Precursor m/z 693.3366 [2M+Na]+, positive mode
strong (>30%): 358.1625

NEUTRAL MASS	335.1733
FORMULA	C18H25NO5
FRAGMENTS	358.1625 C18H25NNaO5+
INSTRUMENT	Bruker timsTOF Pro 2
COLLISION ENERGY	60 eV
CCS	260.9
